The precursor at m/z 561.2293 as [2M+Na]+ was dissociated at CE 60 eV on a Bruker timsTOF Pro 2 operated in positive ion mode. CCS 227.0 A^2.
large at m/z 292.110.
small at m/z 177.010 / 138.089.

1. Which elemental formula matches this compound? C12H19N3O2S
2. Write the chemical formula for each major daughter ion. 177.010 C6H6N2NaOS+
3. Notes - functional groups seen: alcohol; urea; piperidine; thiazole
4. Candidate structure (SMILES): O=C(NCCc1nccs1)N1CCCC(CO)C1
